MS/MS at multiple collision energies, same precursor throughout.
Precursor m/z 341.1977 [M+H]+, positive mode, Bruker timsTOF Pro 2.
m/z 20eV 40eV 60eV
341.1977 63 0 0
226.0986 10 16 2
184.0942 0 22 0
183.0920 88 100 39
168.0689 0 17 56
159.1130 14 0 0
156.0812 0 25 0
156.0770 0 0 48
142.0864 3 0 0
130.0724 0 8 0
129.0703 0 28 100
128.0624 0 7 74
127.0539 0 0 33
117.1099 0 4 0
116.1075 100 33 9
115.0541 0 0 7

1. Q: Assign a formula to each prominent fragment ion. 226.0986 C13H12N3O+, 183.0920 C12H11N2+, 168.0689 C11H8N2+, 159.1130 C7H15N2O2+, 116.1075 C6H14NO+
2. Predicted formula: C19H24N4O2
3. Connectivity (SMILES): c1(C(C)NC(=O)N2CCOC(C)C2C)ccc(-c2cncnc2)cc1
